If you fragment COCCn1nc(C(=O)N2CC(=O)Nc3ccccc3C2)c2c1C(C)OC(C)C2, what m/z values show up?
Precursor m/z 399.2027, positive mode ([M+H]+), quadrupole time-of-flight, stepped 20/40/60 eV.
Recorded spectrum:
s (>30%): m/z 237.125 [C12H17N2O3+], 399.205 [C21H27N4O4+]
m (5-30%): m/z 106.066 [C7H8N+], 135.056 [C7H7N2O+], 179.084, 193.098 [C10H13N2O2+]
w (<5%): m/z 342.183 [C19H24N3O3+], 371.209 [C20H27N4O3+]
Collision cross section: 195.1
